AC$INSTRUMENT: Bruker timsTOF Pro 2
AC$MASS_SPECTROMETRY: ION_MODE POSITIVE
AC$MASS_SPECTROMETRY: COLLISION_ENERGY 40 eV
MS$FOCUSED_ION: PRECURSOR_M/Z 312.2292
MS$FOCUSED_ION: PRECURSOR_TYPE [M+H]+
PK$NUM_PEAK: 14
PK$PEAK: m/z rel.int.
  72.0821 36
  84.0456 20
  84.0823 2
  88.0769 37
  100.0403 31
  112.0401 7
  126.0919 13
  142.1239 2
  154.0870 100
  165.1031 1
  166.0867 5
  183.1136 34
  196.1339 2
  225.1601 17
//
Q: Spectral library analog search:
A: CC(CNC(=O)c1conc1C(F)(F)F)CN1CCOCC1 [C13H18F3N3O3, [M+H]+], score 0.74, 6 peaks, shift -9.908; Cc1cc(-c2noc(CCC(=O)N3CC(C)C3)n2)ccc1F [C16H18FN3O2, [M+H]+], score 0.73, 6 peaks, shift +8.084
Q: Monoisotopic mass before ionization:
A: 311.2209
Q: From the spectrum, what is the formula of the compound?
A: C16H29N3O3
Q: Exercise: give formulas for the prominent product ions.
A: 183.1136 C9H15N2O2+, 154.0870 C8H12NO2+, 100.0403 C4H6NO2+, 88.0769 C4H10NO+, 72.0821 C4H10N+
Q: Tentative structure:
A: CC(C)N1CC(C(=O)NCC(C)(C)N2CCOCC2)CC1=O
